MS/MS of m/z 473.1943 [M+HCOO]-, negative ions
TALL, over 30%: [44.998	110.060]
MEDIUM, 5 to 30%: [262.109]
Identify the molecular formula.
C24H24N6O2
Annotation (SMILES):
Cc1ccc(CNC(=O)CCc2nnc3c4cc(-c5ccc(C)c(C)c5)nn4ccn23)o1
Which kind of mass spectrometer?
Orbitrap ID-X
Collision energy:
NCE 60
